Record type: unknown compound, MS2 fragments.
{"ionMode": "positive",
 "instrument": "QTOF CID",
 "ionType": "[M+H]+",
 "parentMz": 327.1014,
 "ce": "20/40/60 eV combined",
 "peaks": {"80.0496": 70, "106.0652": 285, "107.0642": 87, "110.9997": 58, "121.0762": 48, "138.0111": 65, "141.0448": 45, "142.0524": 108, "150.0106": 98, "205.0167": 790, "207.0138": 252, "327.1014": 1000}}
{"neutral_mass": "326.0934", "formula": "C17H15ClN4O", "rdbe": "12", "smiles": "CC(NC(=O)c1cnn(-c2ccccc2Cl)c1)c1cccnc1", "name": "1-(2-chlorophenyl)-N-[1-(pyridin-3-yl)ethyl]-1H-pyrazole-4-carboxamide"}
